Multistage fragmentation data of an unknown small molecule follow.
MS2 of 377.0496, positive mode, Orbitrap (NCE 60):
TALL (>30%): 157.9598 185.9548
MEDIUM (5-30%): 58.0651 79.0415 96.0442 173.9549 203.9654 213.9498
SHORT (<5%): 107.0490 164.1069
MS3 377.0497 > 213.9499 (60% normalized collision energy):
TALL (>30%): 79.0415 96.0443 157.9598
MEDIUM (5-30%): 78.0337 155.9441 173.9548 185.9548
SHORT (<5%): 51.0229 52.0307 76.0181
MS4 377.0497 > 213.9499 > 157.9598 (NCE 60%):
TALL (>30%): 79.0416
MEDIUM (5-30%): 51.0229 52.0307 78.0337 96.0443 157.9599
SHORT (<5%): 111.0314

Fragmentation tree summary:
C17H18BrN2O3+ -(C10H13NO)-> C7H5BrNO2+ -(C2O2)-> C5H5BrN+
1. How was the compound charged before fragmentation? [M+H]+
2. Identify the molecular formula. C17H17BrN2O3
3. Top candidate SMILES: CC1CN(C(=O)Cn2cc(Br)ccc2=O)Cc2ccccc2O1
